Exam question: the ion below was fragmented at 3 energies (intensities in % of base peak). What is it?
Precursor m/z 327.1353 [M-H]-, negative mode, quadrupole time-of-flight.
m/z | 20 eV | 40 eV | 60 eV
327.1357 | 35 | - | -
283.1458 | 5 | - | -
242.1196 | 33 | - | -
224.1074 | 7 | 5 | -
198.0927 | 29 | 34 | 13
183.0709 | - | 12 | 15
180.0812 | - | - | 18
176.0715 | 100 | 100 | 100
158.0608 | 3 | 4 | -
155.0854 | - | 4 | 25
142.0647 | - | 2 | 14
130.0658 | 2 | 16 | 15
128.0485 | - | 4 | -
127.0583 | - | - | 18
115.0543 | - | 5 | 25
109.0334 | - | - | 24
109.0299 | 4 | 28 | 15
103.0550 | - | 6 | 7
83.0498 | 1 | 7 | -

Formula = C18H20N2O4
Smiles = OC(=O)C1Cc2ccccc2CN1C(=O)C(C)c1c(C)noc1C
